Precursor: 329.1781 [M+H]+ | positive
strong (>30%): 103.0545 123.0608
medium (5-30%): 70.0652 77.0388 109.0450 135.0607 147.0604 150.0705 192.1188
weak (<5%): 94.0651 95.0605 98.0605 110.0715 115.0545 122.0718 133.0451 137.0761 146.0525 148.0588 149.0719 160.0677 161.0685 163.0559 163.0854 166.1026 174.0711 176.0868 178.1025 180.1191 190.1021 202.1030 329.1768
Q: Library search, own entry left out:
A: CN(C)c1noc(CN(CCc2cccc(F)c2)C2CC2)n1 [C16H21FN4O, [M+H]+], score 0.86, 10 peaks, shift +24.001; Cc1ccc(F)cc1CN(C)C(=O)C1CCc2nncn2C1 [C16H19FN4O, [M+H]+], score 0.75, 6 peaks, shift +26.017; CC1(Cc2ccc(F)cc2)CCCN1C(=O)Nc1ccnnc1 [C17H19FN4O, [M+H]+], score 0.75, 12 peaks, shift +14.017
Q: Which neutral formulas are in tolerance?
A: C18H21FN4O (+2.7 ppm), C17H26ClFN2O (-2.9 ppm), C15H27F3O2S (+7.4 ppm); 39 CHNOPSFCl formulas within 10 ppm
Q: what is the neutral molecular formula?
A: C18H21FN4O
Q: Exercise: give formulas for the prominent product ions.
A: 192.1188 C12H15FN+, 150.0705 C9H9FN+, 147.0604 C10H8F+, 135.0607 C9H8F+, 123.0608 C8H8F+, 103.0545 C8H7+, 77.0388 C6H5+, 70.0652 C4H8N+
Q: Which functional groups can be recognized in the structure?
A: amide; benzene ring; aryl fluoride
Q: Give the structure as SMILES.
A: C(CN(C(=O)Cn1cc(C2CC2)nn1)C1CC1)c1cccc(F)c1
Q: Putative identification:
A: N-cyclopropyl-2-(4-cyclopropyl-1H-1,2,3-triazol-1-yl)-N-[2-(3-fluorophenyl)ethyl]acetamide
Q: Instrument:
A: Bruker timsTOF Pro 2
Q: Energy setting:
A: 40 eV
Q: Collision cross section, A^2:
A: 174.9
